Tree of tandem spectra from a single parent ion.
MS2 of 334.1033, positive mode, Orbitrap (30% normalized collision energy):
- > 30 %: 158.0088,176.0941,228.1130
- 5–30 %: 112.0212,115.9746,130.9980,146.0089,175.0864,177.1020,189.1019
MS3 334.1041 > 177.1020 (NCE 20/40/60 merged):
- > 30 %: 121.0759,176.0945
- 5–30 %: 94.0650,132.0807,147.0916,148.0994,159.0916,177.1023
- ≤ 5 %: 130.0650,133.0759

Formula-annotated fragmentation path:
C16H20N3OS2+ -(C6H7NS2)-> C10H13N2O+
1. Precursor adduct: [M+H]+
2. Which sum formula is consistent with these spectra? C16H19N3OS2
3. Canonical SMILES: CSCc1cnc(CNc2ccc3c(c2)CCCC(=O)N3)s1
